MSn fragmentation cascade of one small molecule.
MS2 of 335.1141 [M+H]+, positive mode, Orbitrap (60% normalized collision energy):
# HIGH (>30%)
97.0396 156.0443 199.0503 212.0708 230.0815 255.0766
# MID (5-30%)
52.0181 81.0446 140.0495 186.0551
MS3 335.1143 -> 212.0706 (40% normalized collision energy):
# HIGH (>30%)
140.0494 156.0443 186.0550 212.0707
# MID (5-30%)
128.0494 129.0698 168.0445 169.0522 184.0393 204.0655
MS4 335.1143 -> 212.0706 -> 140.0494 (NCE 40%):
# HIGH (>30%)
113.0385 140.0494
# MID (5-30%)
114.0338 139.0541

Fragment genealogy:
C18H15N4O3+ -(C5H5N3O)-> C13H10NO2+ -(C3H4O2)-> C10H6N+
formula: C18H14N4O3
smiles: O=C(Nc1cccc(-c2ccc3c(c2)OCCO3)n1)c1cnccn1
